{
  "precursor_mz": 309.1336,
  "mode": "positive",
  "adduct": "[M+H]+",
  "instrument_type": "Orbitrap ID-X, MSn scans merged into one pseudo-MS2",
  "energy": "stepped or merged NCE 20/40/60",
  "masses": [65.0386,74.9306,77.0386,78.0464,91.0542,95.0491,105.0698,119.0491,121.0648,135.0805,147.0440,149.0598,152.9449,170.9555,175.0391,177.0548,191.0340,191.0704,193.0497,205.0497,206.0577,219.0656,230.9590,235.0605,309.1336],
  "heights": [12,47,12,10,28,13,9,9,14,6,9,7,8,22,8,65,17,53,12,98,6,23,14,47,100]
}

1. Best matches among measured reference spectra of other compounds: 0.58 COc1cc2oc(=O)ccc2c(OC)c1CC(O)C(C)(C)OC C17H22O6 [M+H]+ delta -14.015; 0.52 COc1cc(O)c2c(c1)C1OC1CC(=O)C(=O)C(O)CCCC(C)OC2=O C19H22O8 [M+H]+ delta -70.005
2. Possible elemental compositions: C16H20O6 (+1.1 ppm), C9H20N6O4S (-1.1 ppm), C14H22F2O3S (+1.8 ppm); 19 CHNOPSFCl formulas within 5 ppm
3. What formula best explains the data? C16H20O6
4. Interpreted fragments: 235.0605 C12H11O5+; 219.0656 C12H11O4+; 205.0497 C11H9O4+; 191.0704 C11H11O3+; 191.0340 C10H7O4+; 177.0548 C10H9O3+; 91.0542 C7H7+; 77.0386 C6H5+
5. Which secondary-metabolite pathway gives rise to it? Shikimates and Phenylpropanoids / Coumarins
6. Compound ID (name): Toddalolactone
7. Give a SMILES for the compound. OC(Cc1c(OC)cc2oc(=O)ccc2c1OC)C(C)(C)O
8. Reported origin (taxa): Toddalia asiatica
